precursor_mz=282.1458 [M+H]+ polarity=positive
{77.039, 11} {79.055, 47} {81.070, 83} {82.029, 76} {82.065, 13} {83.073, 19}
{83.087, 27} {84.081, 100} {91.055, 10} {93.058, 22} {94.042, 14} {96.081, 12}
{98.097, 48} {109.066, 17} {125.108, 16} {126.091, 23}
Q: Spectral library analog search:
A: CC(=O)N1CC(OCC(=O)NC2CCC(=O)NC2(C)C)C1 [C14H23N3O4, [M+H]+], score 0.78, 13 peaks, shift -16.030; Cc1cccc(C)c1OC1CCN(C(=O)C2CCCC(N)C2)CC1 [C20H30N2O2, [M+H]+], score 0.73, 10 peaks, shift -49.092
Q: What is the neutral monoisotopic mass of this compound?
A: 281.1376
Q: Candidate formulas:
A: C13H19N3O4 (+3.4 ppm), C11H21F2N3OS (+4.2 ppm), C13H19F4NO (-6.2 ppm), C8H17F2N7O2 (-9.4 ppm); 17 CHNOPSFCl formulas within 10 ppm
Q: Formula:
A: C13H19N3O4
Q: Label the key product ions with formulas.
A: 84.081 C5H10N+; 82.029 C4H4NO+; 81.070 C6H9+
Q: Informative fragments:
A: 84.081 = tetrahydropyridinium (piperidine type)
Q: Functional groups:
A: amide; lactam; methoxy
Q: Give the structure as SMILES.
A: COCc1nocc1C(=O)NC1CCC(=O)NC1(C)C
Q: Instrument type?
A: Bruker timsTOF Pro 2
Q: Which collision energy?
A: 60 eV
Q: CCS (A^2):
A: 165.2
